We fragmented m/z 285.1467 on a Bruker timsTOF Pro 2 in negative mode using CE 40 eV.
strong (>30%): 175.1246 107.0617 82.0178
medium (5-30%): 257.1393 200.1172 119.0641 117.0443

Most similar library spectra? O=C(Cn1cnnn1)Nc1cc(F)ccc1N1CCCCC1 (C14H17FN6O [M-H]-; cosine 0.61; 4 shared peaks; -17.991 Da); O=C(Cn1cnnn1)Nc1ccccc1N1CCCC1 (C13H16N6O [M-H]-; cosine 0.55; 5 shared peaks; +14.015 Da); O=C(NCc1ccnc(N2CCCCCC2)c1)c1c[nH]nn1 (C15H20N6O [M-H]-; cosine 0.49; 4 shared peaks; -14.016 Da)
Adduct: [M-H]-
So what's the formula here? C14H18N6O
PRECURSOR_FORMULA: C14H17N6O-
Annotated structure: N(C(=O)Cn1cnnn1)c1ccccc1N1CCCCC1
Name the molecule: N-[2-(piperidin-1-yl)phenyl]-2-(1H-1,2,3,4-tetrazol-1-yl)acetamide
